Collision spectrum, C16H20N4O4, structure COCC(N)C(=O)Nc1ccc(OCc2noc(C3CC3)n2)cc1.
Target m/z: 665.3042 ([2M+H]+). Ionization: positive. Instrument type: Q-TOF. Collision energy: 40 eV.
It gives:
> 30 %:
74.0608 [C3H8NO+],164.0825 [C8H10N3O+],232.1085 [C12H14N3O2+],333.1561 [C16H21N4O4+]
5–30 %:
248.1037 [C12H14N3O3+]
≤ 5 %:
123.0571 [C6H7N2O+],165.0663 [C8H9N2O2+],192.0761 [C9H10N3O2+],204.0762 [C10H10N3O2+],260.1032 [C13H14N3O3+],265.1293 [C12H17N4O3+],272.1046 [C14H14N3O3+]
